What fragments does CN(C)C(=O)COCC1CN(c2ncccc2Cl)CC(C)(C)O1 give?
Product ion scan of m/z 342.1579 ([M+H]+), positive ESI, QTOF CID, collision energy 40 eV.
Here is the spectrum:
86.0606 50 C4H8NO+
111.9952 10 C5H3ClN+
131.0609 16 C8H7N2+
141.0217 65 C6H6ClN2+
153.0217 13 C7H6ClN2+
159.0921 8 C10H11N2+
167.0373 100 C8H8ClN2+
179.0374 7 C9H8ClN2+
195.0688 29 C10H12ClN2+
239.0952 14 C12H16ClN2O+
270.1006 16 C12H17ClN3O2+
324.1482 8 C16H23ClN3O2+
Ion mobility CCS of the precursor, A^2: 175.4
